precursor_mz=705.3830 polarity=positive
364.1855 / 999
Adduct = [2M+Na]+
Formula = C17H23N7O
Instrument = Bruker timsTOF Pro 2
Collision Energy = 60 eV
Ccs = 253.2
